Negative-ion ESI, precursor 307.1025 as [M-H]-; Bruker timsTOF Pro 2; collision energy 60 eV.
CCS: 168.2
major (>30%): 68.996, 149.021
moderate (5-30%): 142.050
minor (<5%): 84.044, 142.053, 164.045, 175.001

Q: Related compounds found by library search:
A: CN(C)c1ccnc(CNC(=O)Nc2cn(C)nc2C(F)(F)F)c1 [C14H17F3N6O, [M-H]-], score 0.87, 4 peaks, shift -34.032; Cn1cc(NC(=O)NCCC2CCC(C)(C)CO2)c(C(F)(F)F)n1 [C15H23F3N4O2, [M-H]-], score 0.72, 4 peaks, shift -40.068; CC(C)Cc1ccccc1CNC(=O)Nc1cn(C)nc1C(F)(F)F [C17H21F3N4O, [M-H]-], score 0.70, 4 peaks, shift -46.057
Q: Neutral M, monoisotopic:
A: 308.1096
Q: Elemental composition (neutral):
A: C11H15F3N4O3
Q: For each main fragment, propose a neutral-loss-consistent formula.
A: 68.996 CF3-
Q: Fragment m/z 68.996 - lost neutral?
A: C10H14N4O3
Q: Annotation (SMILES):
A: Cn1cc(NC(=O)NC2(CO)CCOC2)c(C(F)(F)F)n1
